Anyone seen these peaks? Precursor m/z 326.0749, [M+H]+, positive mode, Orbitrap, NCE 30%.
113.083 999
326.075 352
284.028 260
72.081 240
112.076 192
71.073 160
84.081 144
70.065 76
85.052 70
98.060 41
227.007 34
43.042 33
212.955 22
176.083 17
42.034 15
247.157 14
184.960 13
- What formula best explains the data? C15H20BrNO2
- formula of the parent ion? C15H21BrNO2+
- Annotate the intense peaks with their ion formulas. 284.028 C12H15BrNO2+; 113.083 C6H11NO+; 112.076 C6H10NO+; 72.081 C4H10N+; 71.073 C4H9N+
- Any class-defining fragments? 70.065 = pyrrolinium (proline/pyrrolidine immonium)
- Structure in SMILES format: CC(C)c1ccc(OCC(=O)N2CCCC2)c(Br)c1
